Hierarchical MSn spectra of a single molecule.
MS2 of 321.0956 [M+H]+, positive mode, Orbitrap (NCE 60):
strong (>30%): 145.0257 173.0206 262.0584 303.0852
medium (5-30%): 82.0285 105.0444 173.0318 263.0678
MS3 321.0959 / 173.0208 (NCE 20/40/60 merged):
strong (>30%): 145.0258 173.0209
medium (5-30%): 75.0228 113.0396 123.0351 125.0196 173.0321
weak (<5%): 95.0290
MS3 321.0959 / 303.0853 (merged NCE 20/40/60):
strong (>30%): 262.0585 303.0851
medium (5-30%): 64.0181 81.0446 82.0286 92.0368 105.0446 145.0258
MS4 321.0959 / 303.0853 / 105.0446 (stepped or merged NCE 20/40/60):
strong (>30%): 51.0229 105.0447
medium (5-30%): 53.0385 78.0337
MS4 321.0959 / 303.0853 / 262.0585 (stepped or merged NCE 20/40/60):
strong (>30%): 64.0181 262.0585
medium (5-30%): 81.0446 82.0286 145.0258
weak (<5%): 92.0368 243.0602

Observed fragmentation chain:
C15H12F3N4O+, minus C7H8N4 gives C8H4F3O+
C15H12F3N4O+, minus H2O gives C15H10F3N4+, minus C2H3N gives C13H7F3N3+
Q: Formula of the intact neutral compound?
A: C15H11F3N4O
Q: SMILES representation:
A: c1ccn2nc(C)nc2c1NC(=O)c1cccc(C(F)(F)F)c1
Q: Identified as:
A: N-{2-METHYL-[1,2,4]TRIAZOLO[1,5-A]PYRIDIN-8-YL}-3-(TRIFLUOROMETHYL)BENZAMIDE
